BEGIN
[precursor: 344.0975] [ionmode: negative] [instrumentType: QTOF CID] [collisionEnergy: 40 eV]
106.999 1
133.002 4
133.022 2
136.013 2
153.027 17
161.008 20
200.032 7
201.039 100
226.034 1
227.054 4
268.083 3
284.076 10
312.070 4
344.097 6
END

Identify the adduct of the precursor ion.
[M-H]-
Losses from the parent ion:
CH4O (methanol) to 312.070
Neutral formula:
C13H14F3N5O3
Write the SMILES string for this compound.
COC(=O)C(C)(C)NC(=O)c1cc(C)nc2nc(C(F)(F)F)nn12
